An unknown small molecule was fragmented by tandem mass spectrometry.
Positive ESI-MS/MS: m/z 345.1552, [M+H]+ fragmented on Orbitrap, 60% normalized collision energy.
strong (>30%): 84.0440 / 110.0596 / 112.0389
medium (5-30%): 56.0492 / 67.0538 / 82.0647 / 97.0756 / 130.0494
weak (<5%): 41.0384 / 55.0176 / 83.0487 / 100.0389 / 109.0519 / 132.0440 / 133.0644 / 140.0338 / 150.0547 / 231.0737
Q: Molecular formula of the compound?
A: C17H20N4O4
Q: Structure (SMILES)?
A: c1(C)cc(C)nn1C(CNC(=O)CN1C(=O)CCC1=O)c1ccco1
